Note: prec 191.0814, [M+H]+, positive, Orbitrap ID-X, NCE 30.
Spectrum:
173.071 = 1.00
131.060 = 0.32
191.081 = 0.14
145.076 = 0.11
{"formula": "C10H10N2O2", "class": "Organoheterocyclic compounds / Benzimidazoles", "smiles": "O=C(O)CCc1nc2ccccc2[nH]1", "name": "Procodazole"}
